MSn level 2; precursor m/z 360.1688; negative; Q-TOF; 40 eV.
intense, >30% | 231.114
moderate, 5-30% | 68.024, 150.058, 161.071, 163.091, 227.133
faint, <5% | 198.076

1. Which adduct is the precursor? [M+HCOO]-
2. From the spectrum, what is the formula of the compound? C16H21N5O2
3. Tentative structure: CCc1cncc(C(=O)N2CCCC(O)(Cn3ccnn3)C2)c1
